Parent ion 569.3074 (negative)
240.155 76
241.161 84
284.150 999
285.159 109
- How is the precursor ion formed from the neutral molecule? [2M-H]-
- Mass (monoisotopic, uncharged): 285.1576
- Predicted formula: C14H23NO5
- Fragmentation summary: 284.150 C14H22NO5-
- DBE: 4
- Which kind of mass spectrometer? Bruker timsTOF Pro 2
- CE: 40 eV
- Collision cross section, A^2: 234.8
